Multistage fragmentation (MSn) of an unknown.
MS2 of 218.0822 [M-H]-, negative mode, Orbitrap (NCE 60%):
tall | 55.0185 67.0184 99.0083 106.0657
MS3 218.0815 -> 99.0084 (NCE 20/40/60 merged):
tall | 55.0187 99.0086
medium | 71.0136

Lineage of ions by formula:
C12H12NO3- -(C8H9N)-> C4H3O3-
FORMULA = C12H13NO3
SMILES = Cc1ccccc1N1CC(C(=O)O)CC1=O
